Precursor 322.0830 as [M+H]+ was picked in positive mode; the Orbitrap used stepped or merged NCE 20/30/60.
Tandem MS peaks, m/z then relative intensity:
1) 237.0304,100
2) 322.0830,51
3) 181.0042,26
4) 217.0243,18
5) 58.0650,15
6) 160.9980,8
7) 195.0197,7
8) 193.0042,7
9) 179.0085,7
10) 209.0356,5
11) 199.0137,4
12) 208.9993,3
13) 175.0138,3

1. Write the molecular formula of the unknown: C12H14F3N3O2S
2. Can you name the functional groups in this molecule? amide, aniline nitrogen, morpholine, thiazole, trifluoromethyl
3. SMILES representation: O=C(NC1CC1)C1CN(c2nc(C(F)(F)F)cs2)CCO1
